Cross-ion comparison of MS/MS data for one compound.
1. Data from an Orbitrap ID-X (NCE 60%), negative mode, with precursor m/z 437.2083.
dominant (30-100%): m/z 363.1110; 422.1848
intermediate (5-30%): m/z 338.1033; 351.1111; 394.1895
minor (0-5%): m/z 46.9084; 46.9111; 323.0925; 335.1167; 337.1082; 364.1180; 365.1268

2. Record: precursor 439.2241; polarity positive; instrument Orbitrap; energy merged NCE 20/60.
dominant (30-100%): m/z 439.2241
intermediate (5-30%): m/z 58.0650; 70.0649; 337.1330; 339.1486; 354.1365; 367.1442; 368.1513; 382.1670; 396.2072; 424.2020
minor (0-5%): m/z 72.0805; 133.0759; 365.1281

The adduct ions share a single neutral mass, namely 438.2156 from 437.2083 as [M-H]-; 438.2168 from 439.2241 as [M+H]+.
Neutral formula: C26H26N6O. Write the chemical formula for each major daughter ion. from the [M-H]- precursor, 422.1848 C25H22N6O-; 365.1268 C22H15N5O-; 363.1110 C22H13N5O-; 351.1111 C21H13N5O-; 338.1033 C20H12N5O-. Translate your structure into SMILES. COc1ccc(-c2nc3ccc(-c4nc5ccc(N6CCN(C)CC6)cc5[nH]4)cc3[nH]2)cc1.
